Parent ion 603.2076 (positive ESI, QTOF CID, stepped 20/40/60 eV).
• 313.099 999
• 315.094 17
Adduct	[2M+Na]+
Neutral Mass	290.1089
Formula	C15H18N2O2S
Rdbe	8
